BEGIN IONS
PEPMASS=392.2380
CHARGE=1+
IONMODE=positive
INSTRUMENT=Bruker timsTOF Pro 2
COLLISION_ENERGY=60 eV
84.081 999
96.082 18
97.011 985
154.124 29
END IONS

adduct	[M+H]+
neutral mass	391.2293
formula	C21H33N3O2S
fragments	97.011 C5H5S+; 84.081 C5H10N+
smiles	CC(C)C(=O)N1CCCCC1C(=O)NCC1CCCN(Cc2cccs2)C1
